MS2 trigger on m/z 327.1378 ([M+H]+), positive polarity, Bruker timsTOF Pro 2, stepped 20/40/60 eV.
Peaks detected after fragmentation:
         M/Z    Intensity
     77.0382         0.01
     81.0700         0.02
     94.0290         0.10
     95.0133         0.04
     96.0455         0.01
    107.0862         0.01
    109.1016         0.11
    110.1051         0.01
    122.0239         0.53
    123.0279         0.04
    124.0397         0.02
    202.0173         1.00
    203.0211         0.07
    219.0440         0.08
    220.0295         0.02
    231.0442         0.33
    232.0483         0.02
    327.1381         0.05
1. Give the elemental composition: C15H22N2O4S
2. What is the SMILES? CS(=O)(=O)NCc1ccc(C(=O)NCC2(C3CC3)CCC2)o1
